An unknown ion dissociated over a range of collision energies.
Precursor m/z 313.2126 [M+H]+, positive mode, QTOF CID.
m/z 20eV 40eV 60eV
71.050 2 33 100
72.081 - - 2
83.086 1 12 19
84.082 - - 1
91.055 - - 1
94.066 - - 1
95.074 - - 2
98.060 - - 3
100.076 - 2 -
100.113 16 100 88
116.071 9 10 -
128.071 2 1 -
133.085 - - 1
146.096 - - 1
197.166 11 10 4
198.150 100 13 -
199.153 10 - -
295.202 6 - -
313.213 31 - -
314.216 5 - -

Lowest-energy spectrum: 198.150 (C11H20NO2+) on top. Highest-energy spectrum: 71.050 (C4H7O+) on top.
Annotate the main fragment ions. 198.150 C11H20NO2+; 197.166 C11H21N2O+; 100.113 C6H14N+; 83.086 C6H11+; 71.050 C4H7O+. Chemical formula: C16H28N2O4. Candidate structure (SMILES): CCCC(C)(CNC(=O)C1CCCO1)NC(=O)C1CCCO1.
